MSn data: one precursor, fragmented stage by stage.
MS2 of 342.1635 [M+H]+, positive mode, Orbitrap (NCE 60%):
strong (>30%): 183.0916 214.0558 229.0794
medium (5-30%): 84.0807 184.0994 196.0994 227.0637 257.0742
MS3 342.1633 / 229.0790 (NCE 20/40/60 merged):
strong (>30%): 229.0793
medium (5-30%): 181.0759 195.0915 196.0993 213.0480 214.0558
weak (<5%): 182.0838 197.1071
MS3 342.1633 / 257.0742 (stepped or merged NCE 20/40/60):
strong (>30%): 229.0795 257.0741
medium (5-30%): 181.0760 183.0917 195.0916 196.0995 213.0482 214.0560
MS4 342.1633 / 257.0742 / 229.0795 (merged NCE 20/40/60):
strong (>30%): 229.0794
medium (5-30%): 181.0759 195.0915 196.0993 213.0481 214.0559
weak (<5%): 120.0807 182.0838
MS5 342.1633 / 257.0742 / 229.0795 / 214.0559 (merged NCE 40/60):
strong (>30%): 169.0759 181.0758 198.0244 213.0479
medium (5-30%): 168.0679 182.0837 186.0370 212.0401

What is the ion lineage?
C19H24N3OS+, minus C6H11NO gives C13H13N2S+
C19H24N3OS+, minus C5H11N gives C14H13N2OS+, minus CO gives C13H13N2S+, minus CH3 gives C12H10N2S+
Composition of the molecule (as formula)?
C19H23N3OS
Structure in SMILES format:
Cc1ccc(-c2ccc(SCC(=O)N3CCCCC3)nn2)c(C)c1
